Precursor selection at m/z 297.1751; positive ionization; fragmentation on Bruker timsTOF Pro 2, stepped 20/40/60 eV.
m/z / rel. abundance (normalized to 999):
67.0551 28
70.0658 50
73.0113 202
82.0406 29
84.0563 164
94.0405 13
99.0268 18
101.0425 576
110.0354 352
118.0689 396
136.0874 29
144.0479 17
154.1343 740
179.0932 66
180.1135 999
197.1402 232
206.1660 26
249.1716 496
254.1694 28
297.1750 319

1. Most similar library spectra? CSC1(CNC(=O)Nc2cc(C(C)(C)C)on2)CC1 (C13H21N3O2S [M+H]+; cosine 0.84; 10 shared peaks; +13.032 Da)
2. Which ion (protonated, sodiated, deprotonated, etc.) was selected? [M+H]+
3. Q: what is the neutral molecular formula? C14H24N4OS
4. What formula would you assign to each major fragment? 249.1716 C13H21N4O+, 180.1135 C9H14N3O+, 154.1343 C8H16N3+, 118.0689 C5H12NS+, 101.0425 C5H9S+
5. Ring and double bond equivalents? 5
6. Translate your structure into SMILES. C1CC1(CNC(=O)Nc1ccn(CCC(C)C)n1)SC
